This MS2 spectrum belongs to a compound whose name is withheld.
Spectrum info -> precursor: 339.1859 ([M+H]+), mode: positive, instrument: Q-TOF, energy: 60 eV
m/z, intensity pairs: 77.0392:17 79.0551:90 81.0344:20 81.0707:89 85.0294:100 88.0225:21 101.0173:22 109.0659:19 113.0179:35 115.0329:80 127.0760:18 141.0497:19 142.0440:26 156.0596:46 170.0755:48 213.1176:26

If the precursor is [M+H]+, then M = 339.1859 - 1.0073 = 338.1786 Da.
Against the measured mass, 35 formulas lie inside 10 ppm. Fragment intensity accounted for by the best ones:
C13H27FN4O3S -0.5 ppm, 97%
C14H31N2O3PS -2.0 ppm, 94%
C16H26N4O2S +2.9 ppm, 100%
C14H28FN2O4P +4.6 ppm, 94%
C19H28FO2P -7.3 ppm, 93%
Candidate C16H26N4O2S preferred (+2.9 ppm, RDBE 6); candidates such as C13H27FN4O3S achieve the same coverage only with more heteroatom kinds.
Formulas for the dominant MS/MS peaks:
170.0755 C7H12N3S+, loss of C9H15NO2
115.0329 C4H7N2S+, loss of C12H20N2O2
85.0294 C4H5O2+, loss of C12H22N4S
81.0707 C6H9+, loss of C10H18N4O2S
79.0551 C6H7+, loss of C10H20N4O2S
Substructure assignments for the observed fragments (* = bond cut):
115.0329 *c1nc(CC)ns1
With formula C16H26N4O2S, the structure that explains the spectrum is CCc1nsc(N2CCCN(C(=O)CCC3CCCO3)CC2)n1.
